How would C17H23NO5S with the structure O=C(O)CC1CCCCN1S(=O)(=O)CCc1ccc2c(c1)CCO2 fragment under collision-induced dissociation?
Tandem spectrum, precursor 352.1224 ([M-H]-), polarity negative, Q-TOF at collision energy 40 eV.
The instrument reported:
63.963   0.07 = O2S-
64.971   0.11 = HO2S-
142.087   0.91 = C7H12NO2-
144.049   0.10 = C6H10NOS-
161.060   0.02
162.059   1.00 = C6H12NO2S-
Collision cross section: 182.4
